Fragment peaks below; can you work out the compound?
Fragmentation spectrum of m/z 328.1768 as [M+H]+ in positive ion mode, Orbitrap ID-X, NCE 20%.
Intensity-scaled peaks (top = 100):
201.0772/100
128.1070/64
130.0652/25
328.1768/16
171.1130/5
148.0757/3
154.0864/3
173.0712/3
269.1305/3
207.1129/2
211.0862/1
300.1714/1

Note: [M+H]+ assumed; M = 328.1768 - 1.0073 = 327.1695 Da.
How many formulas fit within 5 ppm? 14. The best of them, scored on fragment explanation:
C17H21N5O2 0.0 ppm, 99%
C13H26FNO7 +0.6 ppm, 78%
C9H23ClFN9O -0.9 ppm, 81%
C17H29NOS2 +1.4 ppm, 79%
C9H25N7O4S +2.0 ppm, 83%
C17H21N5O2 is favoured by the fragmentation data (0.0 ppm; RDBE 10).
With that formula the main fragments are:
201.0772 C10H9N4O+, loss of C7H13NO
171.1130 C8H15N2O2+, loss of C9H7N3
154.0864 C8H12NO2+, loss of C9H10N4
148.0757 C9H10NO+, loss of C8H12N4O
128.1070 C7H14NO+, loss of C10H8N4O
Annotation: O=C(NCc1cn(-c2ccccc2)nn1)N1CCC2(CCOC2)C1, C17H21N5O2
